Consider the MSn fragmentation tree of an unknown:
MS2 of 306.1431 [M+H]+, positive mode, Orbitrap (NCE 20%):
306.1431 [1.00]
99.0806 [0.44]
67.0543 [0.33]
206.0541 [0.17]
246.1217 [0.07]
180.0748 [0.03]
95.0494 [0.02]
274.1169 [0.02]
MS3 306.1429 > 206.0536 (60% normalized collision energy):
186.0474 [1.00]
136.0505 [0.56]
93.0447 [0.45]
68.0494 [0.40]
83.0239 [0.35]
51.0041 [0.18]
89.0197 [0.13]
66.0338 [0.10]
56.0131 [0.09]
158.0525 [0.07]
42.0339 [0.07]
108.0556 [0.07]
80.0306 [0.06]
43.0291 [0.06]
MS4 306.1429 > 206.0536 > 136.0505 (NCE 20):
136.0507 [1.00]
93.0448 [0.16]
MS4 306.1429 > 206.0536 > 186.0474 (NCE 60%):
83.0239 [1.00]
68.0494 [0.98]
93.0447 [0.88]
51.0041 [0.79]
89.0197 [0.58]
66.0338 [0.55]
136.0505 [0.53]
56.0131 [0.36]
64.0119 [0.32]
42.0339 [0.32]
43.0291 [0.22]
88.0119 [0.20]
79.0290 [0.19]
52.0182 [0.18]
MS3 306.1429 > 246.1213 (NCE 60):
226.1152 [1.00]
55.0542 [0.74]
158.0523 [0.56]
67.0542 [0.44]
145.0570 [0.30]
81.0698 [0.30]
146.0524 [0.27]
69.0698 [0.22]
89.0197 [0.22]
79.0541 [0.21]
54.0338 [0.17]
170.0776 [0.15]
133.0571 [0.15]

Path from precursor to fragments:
C13H19F3N3O2+ -(C6H12O)-> C7H7F3N3O+ -(CHF3)-> C6H6N3O+
C13H19F3N3O2+ -(C6H12O)-> C7H7F3N3O+ -(FH)-> C7H6F2N3O+
C13H19F3N3O2+ -(C2H4O2)-> C11H15F3N3+
Chemical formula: C13H18F3N3O2. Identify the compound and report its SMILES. COCC1(C(=O)Nc2c(C)c(C(F)(F)F)nn2C)CCC1.
